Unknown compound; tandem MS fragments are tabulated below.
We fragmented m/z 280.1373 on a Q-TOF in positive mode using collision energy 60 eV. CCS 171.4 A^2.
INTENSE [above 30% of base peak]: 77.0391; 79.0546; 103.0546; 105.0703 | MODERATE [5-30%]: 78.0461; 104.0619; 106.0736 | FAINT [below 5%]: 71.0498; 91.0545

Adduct [M+H]+ -> M = 280.1373 - 1.0073 = 279.1300 Da
10 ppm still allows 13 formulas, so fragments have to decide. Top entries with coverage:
C13H15F2N5 +1.7 ppm, 98%
C10H16F3N5O -2.4 ppm, 82%
C15H21NO2S +2.6 ppm, 98%
Fragment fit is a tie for C15H21NO2S and C13H15F2N5. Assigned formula C15H21NO2S (+2.6 ppm, RDBE 6).
Explaining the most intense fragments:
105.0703 C8H9+, loss of C7H13NO2S
103.0546 C8H7+, loss of C7H15NO2S
79.0546 C6H7+, loss of C9H15NO2S
77.0391 C6H5+, loss of C9H17NO2S; phenyl
71.0498 C4H7O+, loss of C11H15NOS
Q: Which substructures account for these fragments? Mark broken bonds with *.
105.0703 *Cc1cccc(C*)c1
103.0546 *Cc1cccc(C*)c1
79.0546 *c1cccc(*)c1
77.0391 *c1cccc(*)c1
Result: N-({3-[(methylsulfanyl)methyl]phenyl}methyl)-2-(oxolan-2-yl)acetamide | C15H21NO2S | CSCc1cccc(CNC(=O)CC2CCCO2)c1
